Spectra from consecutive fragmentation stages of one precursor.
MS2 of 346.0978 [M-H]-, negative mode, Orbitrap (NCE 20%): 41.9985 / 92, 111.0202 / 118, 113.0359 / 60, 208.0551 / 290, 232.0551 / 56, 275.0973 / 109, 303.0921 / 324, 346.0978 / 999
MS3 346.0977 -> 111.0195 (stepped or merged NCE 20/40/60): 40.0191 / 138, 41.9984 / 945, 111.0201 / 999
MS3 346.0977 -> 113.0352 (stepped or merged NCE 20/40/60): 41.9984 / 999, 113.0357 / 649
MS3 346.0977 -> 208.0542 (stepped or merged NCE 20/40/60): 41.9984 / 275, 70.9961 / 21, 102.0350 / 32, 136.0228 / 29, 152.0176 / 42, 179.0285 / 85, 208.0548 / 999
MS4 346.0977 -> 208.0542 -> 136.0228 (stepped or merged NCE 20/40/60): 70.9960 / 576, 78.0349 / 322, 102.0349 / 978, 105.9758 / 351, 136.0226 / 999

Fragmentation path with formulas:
C15H16N5O3S- -(C11H13N3OS)-> C4H3N2O2-
C15H16N5O3S- -(C11H11N3OS)-> C4H5N2O2-
C15H16N5O3S- -(C6H6N2O2)-> C9H10N3OS-
1. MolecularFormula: C15H17N5O3S
2. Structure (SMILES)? c1(=O)[nH]c(CN2CCN3C(=O)NC(=O)C3C2)nc2sc(C)c(C)c12
